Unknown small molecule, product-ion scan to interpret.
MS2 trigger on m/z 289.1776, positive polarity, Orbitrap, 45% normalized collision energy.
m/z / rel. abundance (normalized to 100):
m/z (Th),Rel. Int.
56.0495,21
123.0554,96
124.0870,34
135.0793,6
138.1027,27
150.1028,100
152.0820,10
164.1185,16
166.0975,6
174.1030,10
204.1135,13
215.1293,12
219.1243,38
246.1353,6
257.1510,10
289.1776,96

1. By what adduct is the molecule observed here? [M+H]+
2. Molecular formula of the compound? C14H20N6O
3. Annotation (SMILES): COc1nc(C)cc(N2CCC(c3nncn3C)CC2)n1
